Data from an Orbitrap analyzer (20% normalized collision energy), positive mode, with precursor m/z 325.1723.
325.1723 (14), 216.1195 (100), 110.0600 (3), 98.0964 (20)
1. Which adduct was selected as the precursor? [M+H]+
2. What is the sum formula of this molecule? C17H22F2N2O2
3. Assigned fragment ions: 216.1195 C11H16F2NO+, 98.0964 C6H12N+
4. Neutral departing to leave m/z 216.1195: C6H7NO
5. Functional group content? amide; pyridine; piperidine
6. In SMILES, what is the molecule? Cc1cnccc1OCC1CCN(C(=O)C2CC(F)(F)C2)CC1
